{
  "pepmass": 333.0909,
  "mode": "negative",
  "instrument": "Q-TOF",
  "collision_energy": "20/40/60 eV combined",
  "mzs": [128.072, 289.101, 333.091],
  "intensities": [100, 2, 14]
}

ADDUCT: [M-H]-
NEUTRAL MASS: 334.0987
FORMULA: C16H18N2O4S
FRAGMENTS: 128.072 C6H10NO2-
SMILES: Cc1oc(-c2cccs2)nc1CC(=O)N1CCCCC1C(=O)O
